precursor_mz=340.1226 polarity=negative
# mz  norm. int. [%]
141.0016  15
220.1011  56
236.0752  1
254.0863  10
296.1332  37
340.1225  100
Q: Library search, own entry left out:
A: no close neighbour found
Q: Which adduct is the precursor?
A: [M-H]-
Q: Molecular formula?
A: C16H23NO5S
Q: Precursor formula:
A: C16H22NO5S-
Q: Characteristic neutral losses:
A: CO2 (carbon dioxide) to 296.1332
Q: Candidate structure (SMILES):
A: CCCOC1CCCN(S(=O)(=O)c2cccc(C(=O)O)c2)CC1
Q: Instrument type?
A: Bruker timsTOF Pro 2
Q: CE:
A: 20 eV
Q: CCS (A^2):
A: 177.2
